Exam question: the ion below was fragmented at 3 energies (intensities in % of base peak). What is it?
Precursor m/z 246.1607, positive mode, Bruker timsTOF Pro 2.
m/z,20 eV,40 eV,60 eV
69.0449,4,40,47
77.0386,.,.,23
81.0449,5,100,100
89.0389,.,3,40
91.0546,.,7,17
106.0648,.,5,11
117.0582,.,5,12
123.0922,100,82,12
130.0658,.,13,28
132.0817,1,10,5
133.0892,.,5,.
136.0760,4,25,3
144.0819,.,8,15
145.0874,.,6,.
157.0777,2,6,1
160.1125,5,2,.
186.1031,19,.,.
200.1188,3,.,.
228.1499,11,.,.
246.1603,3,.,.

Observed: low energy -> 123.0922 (C7H11N2+) base peak; high energy -> 81.0449 (C4H5N2+) base peak.
Adduct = [M+H]+
Fragments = 228.1499 C14H18N3+, 144.0819 C10H10N+, 136.0760 C8H10NO+, 130.0658 C9H8N+, 123.0922 C7H11N2+, 117.0582 C8H7N+, 106.0648 C7H8N+, 91.0546 C7H7+
Formula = C14H19N3O
Smiles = CC(CCn1cccn1)Nc1cccc(CO)c1
